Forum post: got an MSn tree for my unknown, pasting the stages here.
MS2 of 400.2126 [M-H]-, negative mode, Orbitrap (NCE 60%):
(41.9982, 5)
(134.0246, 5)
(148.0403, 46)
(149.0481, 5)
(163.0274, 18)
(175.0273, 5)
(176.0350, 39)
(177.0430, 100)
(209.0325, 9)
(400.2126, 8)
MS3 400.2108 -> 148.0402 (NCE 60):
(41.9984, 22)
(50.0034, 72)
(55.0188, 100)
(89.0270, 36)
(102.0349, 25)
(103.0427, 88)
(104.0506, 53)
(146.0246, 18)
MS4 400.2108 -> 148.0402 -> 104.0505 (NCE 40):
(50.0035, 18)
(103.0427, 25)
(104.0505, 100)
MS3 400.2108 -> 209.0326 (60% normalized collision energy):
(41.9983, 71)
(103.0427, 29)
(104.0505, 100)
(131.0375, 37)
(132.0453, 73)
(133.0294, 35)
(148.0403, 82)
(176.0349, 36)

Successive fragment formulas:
C23H30NO5- -(C15H24O3)-> C8H6NO2- -(CO2)-> C7H6N-
{"formula": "C23H31NO5", "smiles": "CC1CCC2C(C)(C)C(O)C(O)CC2(C)C12Cc1c(O)cc3c(c1O2)CNC3=O", "name": "Chartarlactam J", "main_genus": "Stachybotrys"}
